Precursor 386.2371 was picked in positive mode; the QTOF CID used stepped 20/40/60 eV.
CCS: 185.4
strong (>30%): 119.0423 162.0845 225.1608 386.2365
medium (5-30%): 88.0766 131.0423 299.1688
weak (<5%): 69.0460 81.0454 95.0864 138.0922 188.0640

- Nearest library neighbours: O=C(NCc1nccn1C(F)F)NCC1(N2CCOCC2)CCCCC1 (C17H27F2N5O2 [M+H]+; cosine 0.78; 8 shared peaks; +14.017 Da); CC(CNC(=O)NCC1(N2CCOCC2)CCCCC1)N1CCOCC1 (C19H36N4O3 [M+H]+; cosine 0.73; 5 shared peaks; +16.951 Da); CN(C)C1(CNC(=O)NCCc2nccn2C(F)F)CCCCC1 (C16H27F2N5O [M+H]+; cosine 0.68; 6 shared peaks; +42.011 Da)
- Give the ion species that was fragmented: [M+H]+
- Monoisotopic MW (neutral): 385.2289
- Neutral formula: C18H29F2N5O2
- Major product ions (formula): 299.1688 C14H21F2N4O+; 225.1608 C12H21N2O2+; 162.0845 C6H10F2N3+; 119.0423 C4H5F2N2+; 88.0766 C4H10NO+
- What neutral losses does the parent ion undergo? C4H9NO (morpholine) to 299.1688
- Which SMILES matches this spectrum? CN(Cc1nccn1C(F)F)C(=O)NCC1(N2CCOCC2)CCCCC1
